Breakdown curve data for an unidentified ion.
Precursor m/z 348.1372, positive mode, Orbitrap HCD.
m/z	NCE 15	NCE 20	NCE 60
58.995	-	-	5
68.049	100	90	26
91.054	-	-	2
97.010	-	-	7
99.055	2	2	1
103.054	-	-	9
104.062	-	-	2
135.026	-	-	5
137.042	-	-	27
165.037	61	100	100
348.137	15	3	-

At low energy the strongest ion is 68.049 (C4H6N+), but at high energy 165.037 (C9H9OS+) outgrows it.
Adduct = [M+H]+
Fragments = 165.037 C9H9OS+, 137.042 C8H9S+, 68.049 C4H6N+
Formula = C17H21N3O3S
Smiles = CCc1nnc(C2CC(O)CN2C(=O)c2csc3c2CCCC3)o1
